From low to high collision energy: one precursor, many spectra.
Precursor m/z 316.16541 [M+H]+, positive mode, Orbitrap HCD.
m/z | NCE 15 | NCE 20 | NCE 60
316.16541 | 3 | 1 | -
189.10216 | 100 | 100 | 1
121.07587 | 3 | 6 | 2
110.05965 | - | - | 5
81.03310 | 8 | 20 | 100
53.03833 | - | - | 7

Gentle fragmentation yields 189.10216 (C11H13N2O+) as the main ion, while stronger fragmentation makes 81.03310 (C5H5O+) the main ion.
- Formula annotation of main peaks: 189.10216 C11H13N2O+; 81.03310 C5H5O+
- Deduce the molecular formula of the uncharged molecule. C17H21N3O3
- SMILES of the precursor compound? O=C(NC1CCOCC1)N(Cc1ccccn1)Cc1ccco1
